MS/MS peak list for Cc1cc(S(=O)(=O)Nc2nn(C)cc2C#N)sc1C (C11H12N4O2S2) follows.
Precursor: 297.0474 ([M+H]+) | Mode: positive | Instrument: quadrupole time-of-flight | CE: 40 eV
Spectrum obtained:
abundant	121.0515 [C5H5N4+]	112.0345 [C6H8S+]	111.0269 [C6H7S+]	97.0111 [C5H5S+]
less abundant	199.0986	127.0217	99.0267 [C5H7S+]	79.0291 [C4H3N2+]
Ion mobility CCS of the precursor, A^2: 169.1
